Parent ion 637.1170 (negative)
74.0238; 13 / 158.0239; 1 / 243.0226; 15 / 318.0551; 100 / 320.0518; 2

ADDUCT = [2M-H]-
FORMULA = C14H13N3O4S
GROUPS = carboxylic acid, amide, benzene ring, thiazole
NAME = 2-{2-[4-(1,3-thiazole-4-amido)phenyl]acetamido}acetic acid
SMILES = C(=O)(O)CNC(=O)Cc1ccc(NC(=O)c2cscn2)cc1
INSTRUMENT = Bruker timsTOF Pro 2
COLLISION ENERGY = 20/40/60 eV combined
CCS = 254.2
